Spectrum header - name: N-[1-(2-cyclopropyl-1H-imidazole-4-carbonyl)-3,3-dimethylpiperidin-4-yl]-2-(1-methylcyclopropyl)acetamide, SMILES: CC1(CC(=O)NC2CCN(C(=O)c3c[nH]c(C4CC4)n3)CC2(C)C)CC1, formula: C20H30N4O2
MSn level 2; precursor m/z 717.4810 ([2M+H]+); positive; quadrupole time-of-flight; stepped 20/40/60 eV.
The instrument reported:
WEAK: 135.057 [C7H7N2O+]	225.224
MEDIUM: 225.198 [C13H25N2O+]
STRONG: 359.244 [C20H31N4O2+]
